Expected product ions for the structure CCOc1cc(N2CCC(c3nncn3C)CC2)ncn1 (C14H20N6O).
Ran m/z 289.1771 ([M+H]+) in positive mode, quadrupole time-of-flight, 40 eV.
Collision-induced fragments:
s (> 30 %): 150.103 [C8H12N3+] 191.130
m (5–30 %): 108.081 165.114 [C8H13N4+] 167.129 [C8H15N4+] 176.082 [C9H10N3O+] 217.109 261.146 [C12H17N6O+]
